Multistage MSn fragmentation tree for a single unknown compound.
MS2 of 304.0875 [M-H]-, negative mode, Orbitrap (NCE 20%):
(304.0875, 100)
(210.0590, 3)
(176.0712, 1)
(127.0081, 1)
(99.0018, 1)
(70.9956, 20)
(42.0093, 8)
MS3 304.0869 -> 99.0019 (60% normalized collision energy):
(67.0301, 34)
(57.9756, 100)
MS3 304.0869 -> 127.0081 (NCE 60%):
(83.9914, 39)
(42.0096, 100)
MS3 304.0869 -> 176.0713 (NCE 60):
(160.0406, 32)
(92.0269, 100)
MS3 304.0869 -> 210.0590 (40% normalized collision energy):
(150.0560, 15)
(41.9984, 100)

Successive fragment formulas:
C13H14N5O2S- -(C10H11NO2)-> C3H3N4S-
C13H14N5O2S- -(C3H4N4S)-> C10H10NO2-
C13H14N5O2S- -(C3H2N4)-> C10H12NO2S-
{"formula": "C13H15N5O2S", "smiles": "COc1ccc(C(=O)N2CCSCC2c2nn[nH]n2)cc1"}
